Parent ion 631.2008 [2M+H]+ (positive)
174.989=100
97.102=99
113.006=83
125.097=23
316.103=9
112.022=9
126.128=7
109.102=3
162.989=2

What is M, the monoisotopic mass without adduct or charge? 315.0963. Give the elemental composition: C14H21NO3S2. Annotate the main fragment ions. 174.989 C6H7O2S2+, 125.097 C8H13O+, 97.102 C7H13+. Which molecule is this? (1r,4r)-N-[(5-methanesulfonylthiophen-2-yl)methyl]-4-methylcyclohexane-1-carboxamide. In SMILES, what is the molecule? CC1CCC(C(=O)NCc2ccc(S(C)(=O)=O)s2)CC1. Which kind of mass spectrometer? Bruker timsTOF Pro 2. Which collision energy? 60 eV. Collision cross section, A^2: 233.9.
